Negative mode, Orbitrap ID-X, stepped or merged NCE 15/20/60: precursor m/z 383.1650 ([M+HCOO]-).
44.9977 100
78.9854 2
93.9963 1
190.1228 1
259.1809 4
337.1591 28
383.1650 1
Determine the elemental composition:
C17H26N2O3S
Assign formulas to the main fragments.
337.1591 C17H25N2O3S-, 259.1809 C16H23N2O-
Resolved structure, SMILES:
C1CCN(S(C)(=O)=O)CC1C(=O)NC(CC)c1ccc(C)cc1
